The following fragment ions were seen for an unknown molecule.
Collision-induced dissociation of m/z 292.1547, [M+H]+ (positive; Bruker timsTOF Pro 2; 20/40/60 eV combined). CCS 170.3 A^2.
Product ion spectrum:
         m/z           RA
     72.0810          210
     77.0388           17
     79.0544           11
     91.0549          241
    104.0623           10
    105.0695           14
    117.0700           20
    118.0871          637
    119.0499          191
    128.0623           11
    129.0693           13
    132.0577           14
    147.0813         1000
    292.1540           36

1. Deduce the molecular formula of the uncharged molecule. C16H21NO4
2. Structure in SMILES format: CCN(C(=O)Cc1ccc2c(c1)CCCO2)C(C)C(=O)O
